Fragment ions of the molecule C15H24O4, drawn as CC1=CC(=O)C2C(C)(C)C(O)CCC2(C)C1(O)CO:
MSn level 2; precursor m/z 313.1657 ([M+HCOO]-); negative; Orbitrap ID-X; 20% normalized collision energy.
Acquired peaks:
(44.998 100)|(97.066 7) "C6H9O-"|(189.128 7) "C13H17O-"|(235.133 51) "C14H19O3-"|(237.149 76) "C14H21O3-"|(251.128 7) "C14H19O4-"|(267.159 13) "C15H23O4-"|(313.164 5)
